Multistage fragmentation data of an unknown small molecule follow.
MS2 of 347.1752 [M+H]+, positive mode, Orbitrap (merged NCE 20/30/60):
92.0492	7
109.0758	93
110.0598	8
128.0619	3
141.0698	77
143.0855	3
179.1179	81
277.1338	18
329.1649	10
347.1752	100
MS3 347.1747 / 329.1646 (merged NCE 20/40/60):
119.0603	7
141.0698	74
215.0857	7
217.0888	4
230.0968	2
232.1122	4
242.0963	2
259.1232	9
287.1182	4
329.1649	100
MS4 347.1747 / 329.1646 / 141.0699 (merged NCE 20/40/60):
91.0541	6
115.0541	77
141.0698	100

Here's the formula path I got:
C22H23N2O2+, minus H2O gives C22H21N2O+, minus C11H12N2O gives C11H9+
- From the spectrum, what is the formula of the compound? C22H22N2O2
- Suggested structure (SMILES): CC(C)C(=O)Nc1cccc(NC(=O)Cc2cccc3ccccc23)c1
